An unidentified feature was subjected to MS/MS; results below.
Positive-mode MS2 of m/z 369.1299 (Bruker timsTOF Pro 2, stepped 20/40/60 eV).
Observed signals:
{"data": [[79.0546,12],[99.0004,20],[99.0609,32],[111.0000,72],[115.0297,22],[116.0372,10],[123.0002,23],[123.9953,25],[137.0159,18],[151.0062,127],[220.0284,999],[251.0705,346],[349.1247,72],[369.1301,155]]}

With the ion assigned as [M+H]+, the free molecule has mass 369.1299 - 1.0073 = 368.1226.
111 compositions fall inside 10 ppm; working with C17H19ClF2N4O (+2.9 ppm; RDBE 9).
Can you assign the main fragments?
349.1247 C17H19ClFN4O+, loss of hydrogen fluoride (FH)
251.0705 C11H12ClN4O+, loss of C6H8F2
220.0284 C10H7ClN3O+, loss of C7H13F2N
111.0000 C6H4Cl+, loss of C11H16F2N4O
99.0609 C6H8F+, loss of C11H12ClFN4O
Substructures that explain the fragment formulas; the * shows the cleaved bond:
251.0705 *N(C)C(=O)c1nn(-c2cccc(Cl)c2)nc1C
220.0284 *C(=O)c1nn(-c2cccc(Cl)c2)nc1C
111.0000 *c1cccc(Cl)c1
The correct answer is 2-(3-chlorophenyl)-N-(4,4-difluorocyclohexyl)-N,5-dimethyl-2H-1,2,3-triazole-4-carboxamide, C17H19ClF2N4O, SMILES Cc1nn(-c2cccc(Cl)c2)nc1C(=O)N(C)C1CCC(F)(F)CC1.
